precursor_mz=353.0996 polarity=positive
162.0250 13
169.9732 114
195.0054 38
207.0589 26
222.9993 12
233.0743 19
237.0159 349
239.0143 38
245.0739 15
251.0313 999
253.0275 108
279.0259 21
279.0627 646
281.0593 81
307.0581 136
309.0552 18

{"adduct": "[M+H]+", "candidate_formulas": "C16H20N2O3S2 (+2.2 ppm), C18H18F2O3S (-6.1 ppm), C11H20F3O7P (+7.0 ppm), C13H22Cl2N4OS (+9.0 ppm); 119 CHNOPSFCl formulas within 10 ppm", "formula": "C16H20N2O3S2", "fragments": "307.0581 C14H15N2O2S2+, 279.0627 C13H15N2OS2+, 251.0313 C11H11N2OS2+, 237.0159 C10H9N2OS2+, 195.0054 C8H7N2S2+", "smiles": "CCOC(=O)C(C)CCc1nc2sc3c(c2c(=O)[nH]1)CCCS3", "name": "ethyl 2-methyl-4-{3-oxo-8,10-dithia-4,6-diazatricyclo[7.4.0.0,2,7]trideca-1(9),2(7),5-trien-5-yl}butanoate", "instrument": "Bruker timsTOF Pro 2", "collision_energy": "40 eV", "ccs": "182.2"}
